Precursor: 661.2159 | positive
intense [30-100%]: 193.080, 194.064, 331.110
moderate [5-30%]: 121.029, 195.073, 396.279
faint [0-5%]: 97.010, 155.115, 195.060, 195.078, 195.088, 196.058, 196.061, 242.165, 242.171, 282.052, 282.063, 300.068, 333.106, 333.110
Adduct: [2M+H]+
Formula: C17H18N2O3S
Fragments: 194.064 C10H12NOS+, 193.080 C10H13N2S+, 121.029 C7H5O2+
Smiles: CN1C(=O)CCC(NC(=O)c2cccc(O)c2)C1c1cccs1
Instrument: Bruker timsTOF Pro 2
Collision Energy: stepped 20/40/60 eV
Ccs: 253.7
